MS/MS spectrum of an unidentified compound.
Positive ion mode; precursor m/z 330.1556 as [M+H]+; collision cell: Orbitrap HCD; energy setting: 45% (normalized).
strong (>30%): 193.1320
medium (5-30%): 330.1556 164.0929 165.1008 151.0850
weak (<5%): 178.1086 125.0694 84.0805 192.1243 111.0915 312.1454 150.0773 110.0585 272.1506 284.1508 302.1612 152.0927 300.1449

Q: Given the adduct [M+H]+, what is the neutral mass? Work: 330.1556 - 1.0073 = 329.1483 Da.
Mass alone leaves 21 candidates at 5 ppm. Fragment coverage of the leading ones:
C11H20ClN9O +1.2 ppm, 95%
C16H19N5O3 -1.4 ppm, 100%
C10H20N9O2P +1.7 ppm, 95%
C13H20FN5O4 -4.9 ppm, 99%
Fragment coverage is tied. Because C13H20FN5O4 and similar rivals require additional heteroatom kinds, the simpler C16H19N5O3 is chosen (-1.4 ppm; RDBE 10).
Explained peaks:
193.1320 C9H15N5+, loss of C7H5O3
178.1086 C8H12N5+, loss of C8H8O3
165.1008 C7H11N5+, loss of C9H9O3
164.0929 C7H10N5+, loss of C9H10O3
151.0850 C6H9N5+, loss of C10H11O3
Explained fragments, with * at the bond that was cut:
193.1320 *Cc1nc(N)nc(N2CCCCC2)n1
178.1086 *c1nc(N)nc(N2CCCCC2)n1
Assigned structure Nc1nc(COc2ccc3c(c2)OCO3)nc(N2CCCCC2)n1; molecular formula C16H19N5O3.
